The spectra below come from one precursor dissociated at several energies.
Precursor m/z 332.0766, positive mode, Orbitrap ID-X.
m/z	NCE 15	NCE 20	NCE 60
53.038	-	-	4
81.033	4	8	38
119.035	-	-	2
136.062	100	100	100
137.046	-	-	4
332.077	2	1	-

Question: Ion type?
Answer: [M+H]+
Question: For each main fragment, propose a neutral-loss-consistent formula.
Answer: 136.062 C5H6N5+, 81.033 C5H5O+
Question: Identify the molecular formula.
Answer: C10H14N5O6P
Question: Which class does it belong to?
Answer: Purine nucleotides / Purine deoxyribonucleotides
Question: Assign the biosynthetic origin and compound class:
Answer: Carbohydrates > Nucleosides > Purine nucleos(t)ides
Question: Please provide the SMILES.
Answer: Nc1ncnc2c1ncn2C1CC(O)C(COP(=O)(O)O)O1
Question: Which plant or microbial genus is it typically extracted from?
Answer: Homo
